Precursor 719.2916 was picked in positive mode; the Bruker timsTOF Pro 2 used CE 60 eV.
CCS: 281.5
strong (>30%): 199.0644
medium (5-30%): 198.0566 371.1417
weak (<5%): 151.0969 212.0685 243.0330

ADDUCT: [2M+Na]+
FORMULA: C18H24N2O3S
SMILES: CCC(CC)NC(=O)CS(=O)Cc1coc(-c2ccc(C)cc2)n1
